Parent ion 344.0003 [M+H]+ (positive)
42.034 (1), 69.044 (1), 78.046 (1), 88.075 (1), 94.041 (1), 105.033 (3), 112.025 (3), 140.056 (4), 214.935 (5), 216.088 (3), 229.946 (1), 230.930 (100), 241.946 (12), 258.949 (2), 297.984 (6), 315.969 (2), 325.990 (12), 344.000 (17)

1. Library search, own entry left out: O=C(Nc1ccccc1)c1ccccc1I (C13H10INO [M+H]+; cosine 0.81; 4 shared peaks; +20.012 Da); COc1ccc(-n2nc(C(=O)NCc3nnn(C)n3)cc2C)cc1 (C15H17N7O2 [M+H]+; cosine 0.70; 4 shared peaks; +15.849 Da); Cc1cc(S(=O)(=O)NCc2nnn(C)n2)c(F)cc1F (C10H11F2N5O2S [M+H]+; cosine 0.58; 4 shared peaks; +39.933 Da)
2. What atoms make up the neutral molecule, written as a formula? C10H10IN5O
3. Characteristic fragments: 105.033 = benzoyl
4. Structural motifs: amide; benzene ring
5. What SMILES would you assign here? CCn1nnc(NC(=O)c2ccccc2I)n1
6. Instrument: Orbitrap ID-X
7. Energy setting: NCE 30%
